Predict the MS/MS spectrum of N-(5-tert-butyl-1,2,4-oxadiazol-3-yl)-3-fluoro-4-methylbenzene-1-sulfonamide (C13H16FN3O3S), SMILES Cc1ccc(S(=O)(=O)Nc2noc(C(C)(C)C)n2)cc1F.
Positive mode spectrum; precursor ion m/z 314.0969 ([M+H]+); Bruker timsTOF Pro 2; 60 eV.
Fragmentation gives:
strong (>30%): 83.0299 109.0456 [C7H6F+]
medium (5-30%): 151.0547 157.0124 [C7H6FOS+]
weak (<5%): 89.0390 [C7H5+] 95.0299 [C6H4F+] 124.0559 129.0172 [C6H6FS+]
Collision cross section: 170.3
